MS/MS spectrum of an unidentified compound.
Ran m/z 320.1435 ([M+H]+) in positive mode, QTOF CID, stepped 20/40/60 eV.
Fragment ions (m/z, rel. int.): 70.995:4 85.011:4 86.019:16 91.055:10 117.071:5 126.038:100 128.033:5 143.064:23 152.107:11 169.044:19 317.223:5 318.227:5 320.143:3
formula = C16H21N3O2S
smiles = s1c(CNC(=O)NC(CO)Cc2ccccc2)nc(C)c1C
name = 3-[(4,5-dimethyl-1,3-thiazol-2-yl)methyl]-1-(1-hydroxy-3-phenylpropan-2-yl)urea
